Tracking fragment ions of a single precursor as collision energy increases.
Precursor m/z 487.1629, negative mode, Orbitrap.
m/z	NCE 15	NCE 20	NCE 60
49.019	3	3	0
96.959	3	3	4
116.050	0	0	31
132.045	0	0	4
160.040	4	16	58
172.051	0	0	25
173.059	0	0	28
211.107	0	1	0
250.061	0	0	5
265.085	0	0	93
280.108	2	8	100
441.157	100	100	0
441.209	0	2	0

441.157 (C25H21N4O4-) is most intense at low collision energy but is overtaken by 280.108 (C16H14N3O2-) at high collision energy.
1. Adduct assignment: [M+HCOO]-
2. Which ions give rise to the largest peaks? 441.157 C25H21N4O4-, 280.108 C16H14N3O2-, 173.059 C9H7N3O-, 172.051 C9H6N3O-, 160.040 C9H6NO2-, 116.050 C8H6N-
3. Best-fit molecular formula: C25H22N4O4
4. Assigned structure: COc1ccc(-n2c(C)nc3ccc(NC(=O)CNC(=O)c4ccccc4)cc3c2=O)cc1
